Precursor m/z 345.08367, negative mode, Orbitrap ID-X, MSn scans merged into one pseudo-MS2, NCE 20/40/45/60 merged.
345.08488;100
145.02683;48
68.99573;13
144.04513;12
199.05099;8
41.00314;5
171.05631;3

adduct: [M+Cl]-
neutral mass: 310.1140
formula: C18H18N2OS
